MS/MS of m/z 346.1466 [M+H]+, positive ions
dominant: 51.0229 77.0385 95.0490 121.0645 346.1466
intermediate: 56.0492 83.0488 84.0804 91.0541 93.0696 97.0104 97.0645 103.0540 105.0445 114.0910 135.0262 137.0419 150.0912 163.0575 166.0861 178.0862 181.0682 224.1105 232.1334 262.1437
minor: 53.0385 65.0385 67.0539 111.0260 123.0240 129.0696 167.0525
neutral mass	345.1399
candidate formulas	C19H23NO3S (-1.6 ppm), C13H26Cl2FN3O2 (+2.1 ppm), C14H23F4NO2S (+2.2 ppm), C10H23N3O10 (+2.8 ppm); 31 CHNOPSFCl formulas within 5 ppm
formula	C19H23NO3S
fragments	166.0861 C9H12NO2+; 121.0645 C8H9O+; 95.0490 C6H7O+; 77.0385 C6H5+; 51.0229 C4H3+
diagnostic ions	77.0385 = phenyl
groups	amide, benzene ring, thiophene
smiles	CC(Oc1ccccc1)C(=O)NCC1(c2cccs2)CCOCC1
instrument	Orbitrap ID-X, MSn scans merged into one pseudo-MS2
collision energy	merged NCE 20/30/40/60
